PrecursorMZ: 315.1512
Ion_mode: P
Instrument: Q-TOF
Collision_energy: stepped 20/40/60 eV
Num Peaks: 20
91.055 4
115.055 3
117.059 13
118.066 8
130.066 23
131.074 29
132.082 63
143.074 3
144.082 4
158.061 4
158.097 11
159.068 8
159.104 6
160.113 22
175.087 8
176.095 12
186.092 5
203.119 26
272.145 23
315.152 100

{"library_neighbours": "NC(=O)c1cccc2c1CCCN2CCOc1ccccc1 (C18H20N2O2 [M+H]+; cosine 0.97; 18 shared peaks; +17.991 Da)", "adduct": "[M+H]+", "formula": "C18H19FN2O2", "precursor_ion": "C18H20FN2O2+", "fragments": "272.145 C17H19FNO+; 159.104 C11H13N+", "smiles": "NC(=O)c1cccc2c1CCCN2CCOc1cccc(F)c1"}
